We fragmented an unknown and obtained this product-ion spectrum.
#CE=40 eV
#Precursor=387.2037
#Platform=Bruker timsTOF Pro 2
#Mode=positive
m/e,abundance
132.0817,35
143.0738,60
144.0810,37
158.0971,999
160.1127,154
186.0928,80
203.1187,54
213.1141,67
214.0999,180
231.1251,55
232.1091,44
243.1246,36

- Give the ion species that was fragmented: [M+H]+
- Which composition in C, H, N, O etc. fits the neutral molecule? C20H26N4O4
- SMILES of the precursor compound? Cc1ccc(-n2nnc(CC(=O)N(CCC(=O)O)C3CCOCC3)c2C)cc1
